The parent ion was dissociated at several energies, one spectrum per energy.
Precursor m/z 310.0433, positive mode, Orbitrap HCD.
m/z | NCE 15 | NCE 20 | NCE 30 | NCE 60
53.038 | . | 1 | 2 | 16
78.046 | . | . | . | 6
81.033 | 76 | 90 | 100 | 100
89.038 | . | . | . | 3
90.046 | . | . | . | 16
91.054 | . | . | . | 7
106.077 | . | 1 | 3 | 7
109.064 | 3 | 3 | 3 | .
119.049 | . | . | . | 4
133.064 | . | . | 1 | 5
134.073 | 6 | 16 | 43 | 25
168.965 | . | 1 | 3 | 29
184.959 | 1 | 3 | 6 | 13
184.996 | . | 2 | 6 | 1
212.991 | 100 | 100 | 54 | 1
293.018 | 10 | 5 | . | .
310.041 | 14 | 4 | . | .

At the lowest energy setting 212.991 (C9H10BrO+) is the base peak; at the highest, 81.033 (C5H5O+) is.
Which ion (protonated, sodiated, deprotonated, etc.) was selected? [M+H]+. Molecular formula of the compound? C14H16BrNO2. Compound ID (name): 1-(5-bromo-2-ethoxyphenyl)-N-(furan-2-ylmethyl)methanamine. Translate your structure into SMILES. CCOc1ccc(Br)cc1CNCc1ccco1.
